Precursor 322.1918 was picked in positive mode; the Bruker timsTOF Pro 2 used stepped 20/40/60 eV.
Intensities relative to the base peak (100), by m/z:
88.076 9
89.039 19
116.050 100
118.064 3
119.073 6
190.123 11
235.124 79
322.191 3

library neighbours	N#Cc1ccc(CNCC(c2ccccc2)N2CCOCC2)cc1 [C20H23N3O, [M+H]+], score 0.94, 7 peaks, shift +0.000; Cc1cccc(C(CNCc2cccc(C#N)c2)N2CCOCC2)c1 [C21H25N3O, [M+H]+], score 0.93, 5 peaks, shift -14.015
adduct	[M+H]+
neutral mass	321.1841
candidate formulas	C12H25ClFN7 (+0.4 ppm), C20H23N3O (+1.3 ppm), C13H20FN9 (+6.1 ppm), C16H29ClFNO2 (-8.0 ppm), C13H28N3O4P (+8.7 ppm); 17 CHNOPSFCl formulas within 10 ppm
formula	C20H23N3O
fragments	235.124 C16H15N2+; 190.123 C12H16NO+; 116.050 C8H6N+; 89.039 C7H5+; 88.076 C4H10NO+
smiles	N#Cc1cccc(CNCC(c2ccccc2)N2CCOCC2)c1
name	3-({[2-(morpholin-4-yl)-2-phenylethyl]amino}methyl)benzonitrile
